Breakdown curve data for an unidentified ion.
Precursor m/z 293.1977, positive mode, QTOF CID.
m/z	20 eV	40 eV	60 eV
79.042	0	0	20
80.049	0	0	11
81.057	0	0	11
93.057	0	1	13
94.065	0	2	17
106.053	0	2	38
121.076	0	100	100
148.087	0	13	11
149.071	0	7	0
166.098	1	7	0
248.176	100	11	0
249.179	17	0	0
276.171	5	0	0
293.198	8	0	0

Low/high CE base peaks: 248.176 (C14H22N3O+) / 121.076 (C7H9N2+).
{"adduct": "[M+H]+", "formula": "C15H24N4O2", "smiles": "CCC(NC(=O)c1cc(N(C)C)ccn1)(C(N)=O)C(C)C"}
